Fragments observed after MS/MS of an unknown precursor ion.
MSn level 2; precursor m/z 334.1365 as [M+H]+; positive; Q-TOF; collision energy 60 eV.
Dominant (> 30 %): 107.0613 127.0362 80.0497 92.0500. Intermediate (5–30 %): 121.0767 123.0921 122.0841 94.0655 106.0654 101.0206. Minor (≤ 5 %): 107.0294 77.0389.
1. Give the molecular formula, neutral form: C17H17F2N3O2
2. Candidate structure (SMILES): c1cc(CN(C)C(=O)CNC(=O)Cc2ccc(F)c(F)c2)ccn1
